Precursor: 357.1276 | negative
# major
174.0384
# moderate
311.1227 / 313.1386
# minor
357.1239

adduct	[M-H]-
neutral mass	358.1351
candidate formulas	C19H22N2O3S (-0.7 ppm), C13H23N6O2PS (+2.2 ppm), C19H25ClF2S (+4.2 ppm), C11H21ClF2N6O3 (+4.8 ppm), C11H18F4N6O3 (-7.7 ppm); 91 CHNOPSFCl formulas within 10 ppm
formula	C19H22N2O3S
groups	carboxylic acid; amide; pyridine; piperidine; thiophene
smiles	Cc1nc(-c2ccsc2)ccc1C(=O)N1CCCC(CCC(=O)O)C1
instrument	Bruker timsTOF Pro 2
collision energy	40 eV
ccs	197.9
